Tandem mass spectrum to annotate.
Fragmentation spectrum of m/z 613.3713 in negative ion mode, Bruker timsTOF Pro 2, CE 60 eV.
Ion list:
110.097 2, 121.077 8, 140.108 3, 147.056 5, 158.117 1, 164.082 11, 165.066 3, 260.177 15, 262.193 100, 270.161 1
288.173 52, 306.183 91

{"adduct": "[2M-H]-", "formula": "C16H25N3O3", "smiles": "CC(C)CC(CNC(=O)C1CC1c1cncn1C)CC(=O)O", "name": "(3S)-5-methyl-3-({[(1RS,2RS)-2-(1-methyl-1H-imidazol-5-yl)cyclopropyl]formamido}methyl)hexanoic acid"}
